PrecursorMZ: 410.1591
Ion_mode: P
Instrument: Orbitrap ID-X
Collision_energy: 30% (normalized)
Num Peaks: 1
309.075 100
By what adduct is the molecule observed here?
[M+H]+
Formula:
C23H23NO6
Annotated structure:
COc1ccc2c(=O)c(Oc3ccc(C(=O)NCC4CCCO4)cc3)c(C)oc2c1
